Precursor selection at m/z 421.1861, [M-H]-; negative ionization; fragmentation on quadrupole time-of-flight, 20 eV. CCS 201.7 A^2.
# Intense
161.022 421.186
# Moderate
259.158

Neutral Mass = 422.1930
Formula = C21H25F3N4O2
Fragments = 161.022 C7H4F3O-
Name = 1-[3-(5-cyclopropyl-1H-1,2,4-triazol-3-yl)piperidin-1-yl]-2-methyl-2-[4-(trifluoromethyl)phenoxy]propan-1-one
Smiles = c1cc(C(F)(F)F)ccc1OC(C)(C)C(=O)N1CCCC(c2n[nH]c(C3CC3)n2)C1
